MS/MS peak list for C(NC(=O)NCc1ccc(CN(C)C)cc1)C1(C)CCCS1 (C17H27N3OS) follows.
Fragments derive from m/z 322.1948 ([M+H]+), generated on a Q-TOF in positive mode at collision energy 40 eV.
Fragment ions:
Peak|m/z|Abundance|annotation
1|79.055|3|C6H7+
2|81.070|11|C6H9+
3|93.070|3|C7H9+
4|115.058|100|C6H11S+
5|120.081|9|C8H10N+
6|146.061|7|C9H8NO+
CCS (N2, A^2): 176.6
